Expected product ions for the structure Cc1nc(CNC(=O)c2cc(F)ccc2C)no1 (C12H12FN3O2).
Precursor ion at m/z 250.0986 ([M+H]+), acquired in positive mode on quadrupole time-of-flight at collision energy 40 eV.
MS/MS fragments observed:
83.030:9 109.045:100[C7H6F+] 137.040:50[C8H6FO+]
